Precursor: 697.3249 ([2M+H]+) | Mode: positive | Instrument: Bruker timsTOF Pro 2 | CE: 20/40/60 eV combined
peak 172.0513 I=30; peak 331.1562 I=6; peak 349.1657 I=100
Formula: C20H20N4O2
Groups: amide; alcohol; benzene ring; pyrrolidine
Smiles: OCC1(c2ccccc2)CCN(C(=O)c2cccc(-n3cncn3)c2)C1
Name: {3-phenyl-1-[3-(1H-1,2,4-triazol-1-yl)benzoyl]pyrrolidin-3-yl}methanol
